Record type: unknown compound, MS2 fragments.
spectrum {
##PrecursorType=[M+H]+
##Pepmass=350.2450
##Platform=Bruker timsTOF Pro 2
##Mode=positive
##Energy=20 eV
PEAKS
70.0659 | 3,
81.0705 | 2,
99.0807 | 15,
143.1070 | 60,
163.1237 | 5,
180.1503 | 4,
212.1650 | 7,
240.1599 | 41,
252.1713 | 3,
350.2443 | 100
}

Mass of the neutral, [M+H]+ basis: 350.2450 - 1.0073 = 349.2377 Da
Considering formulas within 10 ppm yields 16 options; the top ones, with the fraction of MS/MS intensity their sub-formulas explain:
C12H31N9OS +1.4 ppm, 96%
C19H31N3O3 +3.4 ppm, 100%
C14H32ClN7O +5.8 ppm, 93%
C13H32N7O2P +6.3 ppm, 94%
C12H28FN9O2 +7.8 ppm, 96%
Fragments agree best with C19H31N3O3, which has 6 rings plus double bonds and a +3.4 ppm error.
Major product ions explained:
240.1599 C13H22NO3+, loss of C6H10N2
212.1650 C12H22NO2+, loss of C7H10N2O
180.1503 C10H18N3+, loss of C9H14O3
163.1237 C10H15N2+, loss of C9H17NO3
143.1070 C8H15O2+, loss of C11H17N3O
99.0807 C6H11O+, loss of C13H21N3O2
70.0659 C4H8N+, loss of C15H24N2O3; pyrrolinium (proline/pyrrolidine immonium)
Fragments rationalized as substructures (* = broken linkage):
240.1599 *C1CCCN1C(=O)C(C)OCC1CCCCO1
180.1503 *N1CCCC1c1c(C)nn(C)c1C
163.1237 *CCCC(*)c1c(C)nn(C)c1C
143.1070 *C(C)OCC1CCCCO1
Pretty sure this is 2-[(oxan-2-yl)methoxy]-1-[2-(1,3,5-trimethyl-1H-pyrazol-4-yl)pyrrolidin-1-yl]propan-1-one, C19H31N3O3, SMILES Cc1nn(C)c(C)c1C1CCCN1C(=O)C(C)OCC1CCCCO1.
Alternative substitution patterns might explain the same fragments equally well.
